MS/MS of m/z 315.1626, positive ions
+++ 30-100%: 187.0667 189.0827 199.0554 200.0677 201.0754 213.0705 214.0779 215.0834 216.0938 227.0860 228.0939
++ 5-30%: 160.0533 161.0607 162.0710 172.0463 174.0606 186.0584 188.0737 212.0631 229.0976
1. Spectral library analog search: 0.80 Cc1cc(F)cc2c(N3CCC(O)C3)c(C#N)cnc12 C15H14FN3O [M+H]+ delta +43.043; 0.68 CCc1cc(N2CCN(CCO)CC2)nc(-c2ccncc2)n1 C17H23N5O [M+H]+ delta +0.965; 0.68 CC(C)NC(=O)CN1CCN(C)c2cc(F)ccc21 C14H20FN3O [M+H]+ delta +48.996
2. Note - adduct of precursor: [M+H]+
3. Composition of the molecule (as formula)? C17H19FN4O
4. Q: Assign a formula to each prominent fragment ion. 228.0939 C13H11FN3+, 216.0938 C12H11FN3+, 214.0779 C12H9FN3+
5. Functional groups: amide, nitrile, benzene ring, pyridine, aryl fluoride
6. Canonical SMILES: n1cc(C#N)c(N(C)CC(=O)NC(C)C)c2cc(F)cc(C)c12
7. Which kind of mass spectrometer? Bruker timsTOF Pro 2
8. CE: 60 eV
9. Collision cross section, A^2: 176.3
